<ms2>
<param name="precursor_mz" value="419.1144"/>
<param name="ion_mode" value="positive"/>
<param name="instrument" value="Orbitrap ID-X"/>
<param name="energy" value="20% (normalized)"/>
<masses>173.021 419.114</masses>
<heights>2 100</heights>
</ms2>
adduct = [M+H]+
formula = C20H17F3N4OS
rdbe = 13
smiles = O=C(c1ccc(C(F)(F)F)cc1)N1CCN(c2ccc(-c3cccs3)nn2)CC1
